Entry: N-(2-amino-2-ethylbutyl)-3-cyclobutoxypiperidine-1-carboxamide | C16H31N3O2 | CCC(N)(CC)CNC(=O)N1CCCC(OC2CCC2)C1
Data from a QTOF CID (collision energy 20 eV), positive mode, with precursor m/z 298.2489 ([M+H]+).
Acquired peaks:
84.0814 10 C5H10N+
138.1282 8 C9H16N+
143.1183 29 C7H15N2O+
156.1386 100 C9H18NO+
182.1180 7 C10H16NO2+
199.1447 4 C10H19N2O2+
227.1760 5 C12H23N2O2+
281.2227 56 C16H29N2O2+
298.2493 53 C16H32N3O2+
CCS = 172.1
